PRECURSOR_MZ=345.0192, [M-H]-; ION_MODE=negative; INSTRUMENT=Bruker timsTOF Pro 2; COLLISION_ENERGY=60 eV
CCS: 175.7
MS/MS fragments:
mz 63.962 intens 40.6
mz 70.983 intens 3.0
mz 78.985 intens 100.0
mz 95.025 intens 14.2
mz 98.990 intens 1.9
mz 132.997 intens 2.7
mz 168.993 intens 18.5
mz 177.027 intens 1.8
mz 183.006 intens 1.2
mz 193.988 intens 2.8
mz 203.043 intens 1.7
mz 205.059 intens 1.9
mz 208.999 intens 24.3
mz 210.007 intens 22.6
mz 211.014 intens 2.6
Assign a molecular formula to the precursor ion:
C13H11F2N2O3S2-
What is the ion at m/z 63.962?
O2S-
What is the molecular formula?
C13H12F2N2O3S2
Calculate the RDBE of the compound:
8
Which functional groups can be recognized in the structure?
amide, benzene ring, thiazole, aryl fluoride
Suggested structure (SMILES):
CS(=O)(=O)CCC(=O)Nc1nc(-c2ccc(F)c(F)c2)cs1
Compound:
N-[4-(3,4-difluorophenyl)-1,3-thiazol-2-yl]-3-methanesulfonylpropanamide
